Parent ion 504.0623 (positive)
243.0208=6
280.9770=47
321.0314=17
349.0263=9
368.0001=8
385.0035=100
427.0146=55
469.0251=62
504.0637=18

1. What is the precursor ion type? [M+NH4]+
2. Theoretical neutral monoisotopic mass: 486.0273
3. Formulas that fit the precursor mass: C11H19ClF3N6O4PS2 (-0.6 ppm), C19H18O11S2 (-1.2 ppm), C24H16Cl2O7 (+2.4 ppm), C14H22Cl2FO11P (+4.9 ppm); 271 CHNOPSFCl formulas within 5 ppm
4. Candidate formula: C24H16Cl2O7
5. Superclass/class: Organoheterocyclic compounds > Benzopyrans > 1-benzopyrans
6. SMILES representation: CC(=O)Oc1cc2c(cc1Cl)C(c1ccccc1C(=O)O)c1cc(Cl)c(OC(C)=O)cc1O2
7. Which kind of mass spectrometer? Orbitrap ID-X, MSn scans merged into one pseudo-MS2
8. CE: merged NCE 15/20/40/60
